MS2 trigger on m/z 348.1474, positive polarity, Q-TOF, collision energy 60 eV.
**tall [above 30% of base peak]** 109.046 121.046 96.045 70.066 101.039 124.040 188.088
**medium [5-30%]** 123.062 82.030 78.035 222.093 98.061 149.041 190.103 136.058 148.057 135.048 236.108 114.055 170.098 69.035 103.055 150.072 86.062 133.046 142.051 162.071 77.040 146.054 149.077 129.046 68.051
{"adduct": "[M+H]+", "formula": "C16H18FN5O3", "fragments": "222.093 C12H13FNO2+, 188.088 C12H11FN+, 149.041 C9H6FO+, 123.062 C8H8F+, 121.046 C8H6F+, 109.046 C7H6F+, 98.061 C5H8NO+, 70.066 C4H8N+", "diagnostic_ions": "109.046 = fluorobenzyl; 70.066 = pyrrolinium (proline/pyrrolidine immonium)", "name": "1-[3-(4-fluorophenyl)-2-(5-methyl-1H-1,2,3,4-tetrazol-1-yl)propanoyl]pyrrolidine-3-carboxylic acid", "smiles": "Cc1nnnn1C(Cc1ccc(F)cc1)C(=O)N1CCC(C(=O)O)C1"}
